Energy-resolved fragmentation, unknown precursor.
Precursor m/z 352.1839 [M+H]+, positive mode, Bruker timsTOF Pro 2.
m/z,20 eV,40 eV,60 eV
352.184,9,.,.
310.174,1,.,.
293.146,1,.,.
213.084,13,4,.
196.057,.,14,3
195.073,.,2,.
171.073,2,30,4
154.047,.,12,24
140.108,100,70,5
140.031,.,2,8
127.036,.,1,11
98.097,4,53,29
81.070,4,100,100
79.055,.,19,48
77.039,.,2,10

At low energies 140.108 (C8H14NO+) dominates the spectrum; 81.070 (C6H9+) does so at high energies.
fragments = 213.084 C10H11F2N2O+, 196.057 C10H8F2NO+, 171.073 C8H9F2N2+, 154.047 C8H6F2N+, 140.108 C8H14NO+, 127.036 C7H5F2+, 98.097 C6H12N+, 81.070 C6H9+
formula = C18H23F2N3O2
name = N-(4-{[1-(2,6-difluorophenyl)-5-oxopyrrolidin-3-yl]amino}cyclohexyl)acetamide
smiles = CC(=O)NC1CCC(NC2CC(=O)N(c3c(F)cccc3F)C2)CC1
